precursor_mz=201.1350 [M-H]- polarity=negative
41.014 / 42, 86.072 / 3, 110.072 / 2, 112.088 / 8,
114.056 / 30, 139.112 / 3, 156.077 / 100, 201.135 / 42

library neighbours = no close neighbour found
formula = C8H18N4O2
fragments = 156.077 C6H10N3O2-; 114.056 C5H8NO2-; 112.088 C5H10N3-; 41.014 CHN2-
class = Carboxylic acids and derivatives / Amino acids, peptides, and analogues
np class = Amino acids and Peptides; Small peptides
groups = carboxylic acid; primary amine; guanidine
name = (2S)-2-amino-5-[(N,N-dimethylcarbamimidoyl)amino]pentanoic acid
smiles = C(N)(=NCCCC(N)C(=O)O)N(C)C
reported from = Vicia faba, Caenorhabditis elegans
instrument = Orbitrap ID-X
collision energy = NCE 20/30/60 merged
